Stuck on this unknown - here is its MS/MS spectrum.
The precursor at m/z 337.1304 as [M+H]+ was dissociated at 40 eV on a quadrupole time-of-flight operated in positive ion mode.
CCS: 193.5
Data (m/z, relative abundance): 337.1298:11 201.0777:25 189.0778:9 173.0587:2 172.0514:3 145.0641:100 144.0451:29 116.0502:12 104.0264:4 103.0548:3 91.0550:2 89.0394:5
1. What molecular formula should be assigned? C18H16N4O3
2. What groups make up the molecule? carboxylic acid; amide; benzene ring
3. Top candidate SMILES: O=C(NCC(C(=O)O)c1ccccc1)c1ccc(-n2ccnn2)cc1
